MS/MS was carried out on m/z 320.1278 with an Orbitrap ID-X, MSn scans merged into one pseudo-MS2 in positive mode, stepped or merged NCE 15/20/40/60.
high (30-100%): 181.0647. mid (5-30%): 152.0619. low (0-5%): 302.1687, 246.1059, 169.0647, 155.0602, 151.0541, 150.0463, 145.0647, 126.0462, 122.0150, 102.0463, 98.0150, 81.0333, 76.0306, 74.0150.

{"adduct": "[M+H]+", "formula": "C20H17NO3", "smiles": "O=C(CC1c2ccccc2Oc2ccccc21)NCc1ccco1"}
